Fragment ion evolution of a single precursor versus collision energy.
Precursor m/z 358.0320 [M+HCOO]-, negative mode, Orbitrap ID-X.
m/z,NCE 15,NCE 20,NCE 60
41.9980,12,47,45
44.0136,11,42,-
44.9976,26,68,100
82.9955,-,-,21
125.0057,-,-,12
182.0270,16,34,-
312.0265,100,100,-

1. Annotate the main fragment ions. 312.0265 C14H12ClFNO2S-; 82.9955 C4H3S-; 44.0136 CH2NO-; 41.9980 CNO-
2. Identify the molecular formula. C14H13ClFNO2S
3. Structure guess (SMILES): O=C(NCCC(O)c1cccs1)c1c(F)cccc1Cl
